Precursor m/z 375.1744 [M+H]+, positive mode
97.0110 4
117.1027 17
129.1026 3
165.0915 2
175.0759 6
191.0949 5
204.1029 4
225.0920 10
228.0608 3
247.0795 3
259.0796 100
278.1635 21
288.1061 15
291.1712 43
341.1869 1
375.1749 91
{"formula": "C20H26N2O3S", "precursor_ion": "C20H27N2O3S+", "fragments": "291.1712 C16H23N2O3+, 288.1061 C16H18NO2S+, 278.1635 C15H22N2O3+, 259.0796 C15H15O2S+, 204.1029 C12H14NO2+, 191.0949 C11H13NO2+, 175.0759 C11H11O2+, 117.1027 C5H13N2O+", "smiles": "CCCNC(=O)CN1CCc2cc(OC)c(OC)cc2C1c1cccs1", "instrument": "Bruker timsTOF Pro 2", "collision_energy": "20 eV", "ccs": "193.5"}
